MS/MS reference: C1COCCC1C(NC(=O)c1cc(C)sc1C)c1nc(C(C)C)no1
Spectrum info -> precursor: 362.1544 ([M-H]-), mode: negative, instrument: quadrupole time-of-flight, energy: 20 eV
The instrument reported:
strong (>30%): 154.033 [C7H8NOS-] 248.076 293.097 362.156 [C18H24N3O3S-]
medium (5-30%): 164.017 [C8H6NOS-] 182.069 250.090 [C13H16NO2S-] 259.109 266.086 276.070
weak (<5%): 266.080 275.086 [C14H15N2O2S-]
CCS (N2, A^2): 197.0
